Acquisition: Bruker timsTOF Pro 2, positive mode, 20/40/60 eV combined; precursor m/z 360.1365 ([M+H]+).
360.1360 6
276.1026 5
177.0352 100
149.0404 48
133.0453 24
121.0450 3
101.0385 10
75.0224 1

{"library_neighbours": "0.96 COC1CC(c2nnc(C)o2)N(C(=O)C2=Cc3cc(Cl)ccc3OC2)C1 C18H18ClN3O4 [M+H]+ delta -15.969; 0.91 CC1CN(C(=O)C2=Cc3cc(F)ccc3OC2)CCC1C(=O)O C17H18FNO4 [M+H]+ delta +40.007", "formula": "C18H18FN3O4", "precursor_ion": "C18H19FN3O4+", "fragments": "276.1026 C15H15FNO3+, 177.0352 C10H6FO2+, 149.0404 C9H6FO+, 133.0453 C9H6F+, 101.0385 C8H5+", "smiles": "COC1CC(c2nnc(C)o2)N(C(=O)C2=Cc3cc(F)ccc3OC2)C1"}
